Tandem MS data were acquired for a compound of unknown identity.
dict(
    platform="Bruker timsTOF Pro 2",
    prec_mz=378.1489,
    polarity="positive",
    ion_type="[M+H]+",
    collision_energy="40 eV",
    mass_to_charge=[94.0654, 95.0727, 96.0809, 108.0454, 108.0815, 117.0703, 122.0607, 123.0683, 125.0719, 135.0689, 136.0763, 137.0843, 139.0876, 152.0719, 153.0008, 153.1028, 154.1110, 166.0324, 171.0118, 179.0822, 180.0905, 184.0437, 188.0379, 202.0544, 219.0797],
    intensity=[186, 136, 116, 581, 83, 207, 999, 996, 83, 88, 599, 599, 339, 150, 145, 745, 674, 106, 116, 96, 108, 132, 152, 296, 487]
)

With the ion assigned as [M+H]+, the free molecule has mass 378.1489 - 1.0073 = 377.1416.
10 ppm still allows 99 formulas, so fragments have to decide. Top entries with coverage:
C11H23N9O2S2 0.0 ppm, 100%
C17H21FN5O2P -0.2 ppm, 100%
C16H17F2N7O2 +1.2 ppm, 98%
C15H24FN3O5S -1.2 ppm, 100%
C18H23N3O4S +1.8 ppm, 100%
Fragment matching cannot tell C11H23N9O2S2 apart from C18H23N3O4S; the correct formula is C18H23N3O4S (+1.8 ppm, RDBE 9).
Major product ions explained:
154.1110 C8H14N2O+, loss of C10H10NO3S
153.1028 C8H13N2O+, loss of C10H11NO3S
137.0843 C8H11NO+, loss of C10H13N2O3S
136.0763 C8H10NO+, loss of C10H14N2O3S
123.0683 C7H9NO+, loss of C11H15N2O3S
122.0607 C7H8NO+, loss of C11H16N2O3S
108.0454 C6H6NO+, loss of C12H18N2O3S
With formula C18H23N3O4S, the structure that explains the spectrum is CNC(=O)C1CCS(=O)(=O)C12CN(C(=O)NC1Cc3ccccc3C1)C2.
